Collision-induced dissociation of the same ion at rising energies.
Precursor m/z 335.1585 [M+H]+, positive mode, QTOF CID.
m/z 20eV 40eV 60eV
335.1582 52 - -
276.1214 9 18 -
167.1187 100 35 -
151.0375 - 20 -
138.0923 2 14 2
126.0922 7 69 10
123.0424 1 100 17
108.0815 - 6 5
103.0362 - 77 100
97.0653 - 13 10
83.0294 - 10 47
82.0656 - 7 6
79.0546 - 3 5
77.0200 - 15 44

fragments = 276.1214 C13H17F3NO2+, 151.0375 C6H6F3O+, 126.0922 C7H12NO+, 123.0424 C5H6F3+, 103.0362 C5H5F2+, 97.0653 C6H9O+, 83.0294 C5H4F+, 77.0200 C3H3F2+
formula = C15H21F3N2O3
smiles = CNC(=O)C12CCOCC1CN(C(=O)C1(C(F)(F)F)CCC1)C2
name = (3aR,7aR)-N-methyl-2-[1-(trifluoromethyl)cyclobutanecarbonyl]-octahydropyrano[3,4-c]pyrrole-7a-carboxamide
